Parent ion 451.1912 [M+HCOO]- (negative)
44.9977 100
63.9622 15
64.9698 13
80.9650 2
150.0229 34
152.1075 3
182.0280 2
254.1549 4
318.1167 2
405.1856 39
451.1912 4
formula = C21H30N2O4S
fragments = 405.1856 C21H29N2O4S-, 254.1549 C17H20NO-, 150.0229 C4H8NO3S-, 64.9698 HO2S-, 63.9622 O2S-
smiles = O=C(CC1CC2CCC1C2)NCc1ccccc1CS(=O)(=O)N1CCOCC1
instrument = Orbitrap ID-X, MSn scans merged into one pseudo-MS2
collision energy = NCE 15/20/40/60 merged
